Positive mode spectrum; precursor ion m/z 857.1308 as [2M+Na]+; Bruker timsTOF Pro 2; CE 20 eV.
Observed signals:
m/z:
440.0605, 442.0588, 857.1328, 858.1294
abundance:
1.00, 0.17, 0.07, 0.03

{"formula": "C20H19NO5S2"}
